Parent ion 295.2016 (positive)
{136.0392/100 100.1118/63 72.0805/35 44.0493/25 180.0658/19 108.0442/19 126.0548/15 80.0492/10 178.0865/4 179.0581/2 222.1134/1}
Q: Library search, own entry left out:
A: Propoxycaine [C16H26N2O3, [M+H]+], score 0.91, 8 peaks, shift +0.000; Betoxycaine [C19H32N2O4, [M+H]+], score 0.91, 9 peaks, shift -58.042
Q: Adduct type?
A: [M+H]+
Q: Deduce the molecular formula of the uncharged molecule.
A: C16H26N2O3
Q: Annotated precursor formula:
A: C16H27N2O3+
Q: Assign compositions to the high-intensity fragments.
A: 136.0392 C7H6NO2+, 100.1118 C6H14N+, 72.0805 C4H10N+
Q: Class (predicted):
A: Benzoic acids and derivatives
Q: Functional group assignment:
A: ester; tertiary amine; aniline nitrogen; benzene ring
Q: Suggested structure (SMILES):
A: CCCOc1ccc(C(=O)OCCN(CC)CC)cc1N
Q: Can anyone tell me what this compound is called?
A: proparacaine
Q: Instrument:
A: Orbitrap ID-X
Q: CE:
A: 60% (normalized)
